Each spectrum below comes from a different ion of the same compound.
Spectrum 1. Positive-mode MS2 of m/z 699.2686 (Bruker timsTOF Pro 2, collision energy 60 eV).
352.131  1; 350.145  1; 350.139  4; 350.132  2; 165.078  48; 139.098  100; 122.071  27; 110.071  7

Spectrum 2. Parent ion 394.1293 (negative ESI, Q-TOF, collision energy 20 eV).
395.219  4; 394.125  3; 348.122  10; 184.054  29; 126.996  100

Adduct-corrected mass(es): 349.1307 from 699.2686 as [2M+H]+; 349.1311 from 394.1293 as [M+HCOO]-.
- Suggest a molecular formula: C16H20ClN5O2
- Key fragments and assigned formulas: from the [M+HCOO]- precursor, 348.122 C16H19ClN5O2-, 184.054 C9H11ClNO-, 126.996 C6H4ClO-
- Identity: 1-[2-(3-chlorophenoxy)propyl]-3-({5H,6H,7H-pyrrolo[2,1-c][1,2,4]triazol-3-yl}methyl)urea
- Which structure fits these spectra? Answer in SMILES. CC(CNC(=O)NCc1nnc2n1CCC2)Oc1cccc(Cl)c1
